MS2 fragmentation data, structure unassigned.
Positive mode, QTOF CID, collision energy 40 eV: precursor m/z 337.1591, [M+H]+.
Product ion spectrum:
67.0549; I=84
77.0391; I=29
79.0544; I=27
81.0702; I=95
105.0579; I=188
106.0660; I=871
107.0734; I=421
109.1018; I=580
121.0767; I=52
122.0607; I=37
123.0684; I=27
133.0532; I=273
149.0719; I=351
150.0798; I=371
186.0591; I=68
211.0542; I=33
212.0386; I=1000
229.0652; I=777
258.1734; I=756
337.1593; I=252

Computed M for [M+H]+: 337.1591 - 1.0073 = 336.1518
Candidates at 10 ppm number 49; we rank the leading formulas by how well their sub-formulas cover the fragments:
C17H24N2O3S +3.2 ppm, 100%
C17H22ClFN4 +0.4 ppm, 87%
C15H18F2N6O +2.4 ppm, 87%
C12H25ClN6OS +5.7 ppm, 82%
C10H24N8OS2 +1.1 ppm, 77%
The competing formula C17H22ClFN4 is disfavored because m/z 258.1734, explained by C17H24N2O3S as C16H22N2O+, is not a subformula ion of it.
best_formula=C17H24N2O3S ppm_error=+3.2 rdbe=7
My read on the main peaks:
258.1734 C16H22N2O+, loss of CH3O2S
212.0386 C9H10NO3S+, loss of C8H15N
150.0798 C8H10N2O+, loss of C9H15O2S
149.0719 C8H9N2O+, loss of C9H16O2S
133.0532 C8H7NO+, loss of C9H18NO2S
109.1018 C8H13+, loss of C9H12N2O3S
107.0734 C7H9N+, loss of C10H16NO3S
106.0660 C7H8N+, loss of C10H17NO3S
105.0579 C7H7N+, loss of C10H18NO3S
Identified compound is N-({bicyclo[2.2.1]heptan-2-yl}methyl)-3-methanesulfonamido-4-methylbenzamide; C17H24N2O3S; Cc1ccc(C(=O)NCC2CC3CCC2C3)cc1NS(C)(=O)=O
Stereochemistry: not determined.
